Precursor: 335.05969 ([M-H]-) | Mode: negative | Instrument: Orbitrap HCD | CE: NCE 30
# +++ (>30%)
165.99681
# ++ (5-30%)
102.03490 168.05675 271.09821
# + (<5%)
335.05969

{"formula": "C17H12N4O2S", "smiles": "c12[nH]cc(C#N)c1c(C)ccc2NS(=O)(=O)c1cccc(C#N)c1"}
